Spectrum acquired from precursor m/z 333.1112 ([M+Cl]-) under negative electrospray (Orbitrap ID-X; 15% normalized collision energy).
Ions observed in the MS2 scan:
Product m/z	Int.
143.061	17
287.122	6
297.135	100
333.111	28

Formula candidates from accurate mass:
C11H18F4N4O (+0.4 ppm), C13H22ClF3N2 (-1.9 ppm), C16H18N4O2 (-3.9 ppm); 15 CHNOPSFCl formulas within 5 ppm
Which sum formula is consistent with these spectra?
C16H18N4O2
Product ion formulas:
297.135 C16H17N4O2-, 143.061 C9H7N2-
Annotation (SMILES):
C(=O)(NCC(=O)N1CCCC1)Nc1ccc2cnccc2c1
